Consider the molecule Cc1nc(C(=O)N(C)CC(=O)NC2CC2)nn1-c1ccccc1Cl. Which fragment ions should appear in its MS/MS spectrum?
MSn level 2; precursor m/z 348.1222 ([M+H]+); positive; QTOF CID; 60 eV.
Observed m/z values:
Mass,Rel. Int. [%],assignment
151.0064,100,
220.0279,63,C10H7ClN3O+
99.0008,26,
111.0006,22,C6H4Cl+
139.0064,10,
179.0013,10,
115.0299,4,
238.0383,2,
123.0009,2,
CCS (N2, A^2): 181.9
